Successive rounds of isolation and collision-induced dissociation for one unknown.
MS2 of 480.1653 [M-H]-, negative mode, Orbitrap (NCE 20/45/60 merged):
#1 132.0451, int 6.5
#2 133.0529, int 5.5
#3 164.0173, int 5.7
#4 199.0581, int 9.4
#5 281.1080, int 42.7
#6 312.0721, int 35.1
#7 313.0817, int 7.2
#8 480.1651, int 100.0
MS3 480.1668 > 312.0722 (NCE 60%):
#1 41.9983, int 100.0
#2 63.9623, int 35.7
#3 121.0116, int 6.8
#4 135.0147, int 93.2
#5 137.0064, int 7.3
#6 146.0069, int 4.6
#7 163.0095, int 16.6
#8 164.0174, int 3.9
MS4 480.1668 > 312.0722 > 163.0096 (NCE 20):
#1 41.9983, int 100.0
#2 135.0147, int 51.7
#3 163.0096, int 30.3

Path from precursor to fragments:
C27H30NO3S2- -(C13H12)-> C14H18NO3S2- -(C6H13O2S)-> C8H5NOS-
{"formula": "C27H31NO3S2", "smiles": "CCCCCCS(=O)(=O)NC(=O)c1ccc(CSCc2ccc(-c3ccccc3)cc2)cc1"}
